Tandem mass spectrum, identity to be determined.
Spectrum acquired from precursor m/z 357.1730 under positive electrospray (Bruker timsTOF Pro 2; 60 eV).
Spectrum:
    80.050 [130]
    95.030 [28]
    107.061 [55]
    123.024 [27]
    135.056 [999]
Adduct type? [M+H]+. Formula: C19H21FN4O2. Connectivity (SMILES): O=C(c1ccc(F)cc1)N1CCCN(C(=O)c2cnn3c2CCC3)CC1.
